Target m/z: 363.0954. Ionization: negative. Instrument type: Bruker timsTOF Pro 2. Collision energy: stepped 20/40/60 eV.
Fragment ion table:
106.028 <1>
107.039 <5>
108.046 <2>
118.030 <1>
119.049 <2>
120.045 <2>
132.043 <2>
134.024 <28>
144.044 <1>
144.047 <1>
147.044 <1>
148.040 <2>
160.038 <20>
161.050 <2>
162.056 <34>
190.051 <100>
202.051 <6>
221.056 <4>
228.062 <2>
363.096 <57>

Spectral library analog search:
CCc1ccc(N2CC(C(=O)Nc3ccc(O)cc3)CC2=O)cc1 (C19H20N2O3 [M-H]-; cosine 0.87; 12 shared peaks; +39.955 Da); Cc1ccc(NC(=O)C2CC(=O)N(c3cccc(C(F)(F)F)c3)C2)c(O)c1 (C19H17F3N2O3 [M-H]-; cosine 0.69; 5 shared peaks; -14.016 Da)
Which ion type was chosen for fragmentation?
[M-H]-
What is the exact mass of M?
364.1035
Formulas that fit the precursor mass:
C13H24ClF3N2S2 (+1.4 ppm), C18H15F3N2O3 (-2.2 ppm), C11H22ClFN2O8 (-6.0 ppm); 130 CHNOPSFCl formulas within 10 ppm
Which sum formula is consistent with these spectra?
C18H15F3N2O3
Identify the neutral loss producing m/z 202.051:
C7H6F3N
Structure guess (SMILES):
O=C(Nc1ccc(O)cc1)C1CC(=O)N(c2cccc(C(F)(F)F)c2)C1
